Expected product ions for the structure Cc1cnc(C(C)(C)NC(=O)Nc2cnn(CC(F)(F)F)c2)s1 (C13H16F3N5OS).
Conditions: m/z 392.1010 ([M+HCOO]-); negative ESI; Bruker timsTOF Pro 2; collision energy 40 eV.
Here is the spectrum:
{"MZ": [81.034,94.042,97.021,104.025,117.026,124.031,143.006,144.039,163.012,164.043,170.017,274.092], "h": [0.149,0.116,0.241,0.055,0.225,0.169,0.048,0.083,0.116,1.000,0.130,0.059]}
